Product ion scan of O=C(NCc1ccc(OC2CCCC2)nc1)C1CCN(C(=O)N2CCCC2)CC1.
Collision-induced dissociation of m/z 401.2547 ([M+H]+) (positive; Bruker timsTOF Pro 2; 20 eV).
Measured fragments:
401.2557 51 C22H33N4O3+
333.1925 100 C17H25N4O3+
262.1182 6 C13H16N3O3+
226.1554 5 C11H20N3O2+
218.1292 5 C12H16N3O+
209.1292 4 C11H17N2O2+
112.0766 7 C6H10NO+
111.0926 3 C6H11N2+
108.0452 4 C6H6NO+
Ion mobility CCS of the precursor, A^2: 196.0
